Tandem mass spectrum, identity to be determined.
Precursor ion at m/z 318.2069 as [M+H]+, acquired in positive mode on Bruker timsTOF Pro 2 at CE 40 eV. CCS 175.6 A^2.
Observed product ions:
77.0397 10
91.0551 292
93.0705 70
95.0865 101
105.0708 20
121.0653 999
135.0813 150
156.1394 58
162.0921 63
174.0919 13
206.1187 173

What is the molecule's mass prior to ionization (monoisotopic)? 317.1991. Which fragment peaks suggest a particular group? 91.0551 = benzyl/tropylium. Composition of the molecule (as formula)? C19H27NO3. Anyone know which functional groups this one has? amide; methoxy; benzene ring; morpholine. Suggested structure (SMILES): COc1ccccc1CCC(=O)N1CCOCC12CCCCC2.
